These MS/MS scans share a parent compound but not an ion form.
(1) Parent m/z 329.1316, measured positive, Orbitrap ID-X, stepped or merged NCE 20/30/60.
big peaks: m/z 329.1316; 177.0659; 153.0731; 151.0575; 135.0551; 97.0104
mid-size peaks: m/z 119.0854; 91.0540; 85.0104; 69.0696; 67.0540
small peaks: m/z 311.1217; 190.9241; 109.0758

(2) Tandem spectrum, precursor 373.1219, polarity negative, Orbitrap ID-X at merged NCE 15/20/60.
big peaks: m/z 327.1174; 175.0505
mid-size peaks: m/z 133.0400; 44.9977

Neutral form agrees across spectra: 328.1243 from 329.1316 as [M+H]+; 328.1237 from 373.1219 as [M+HCOO]-.
{"formula": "C18H20N2O2S", "fragments": "from the [M+HCOO]- precursor, 175.0505 C9H7N2O2-, 133.0400 C7H5N2O-", "smiles": "CC(=O)Nc1cccc(NC(=O)C2(c3cccs3)CCCC2)c1"}
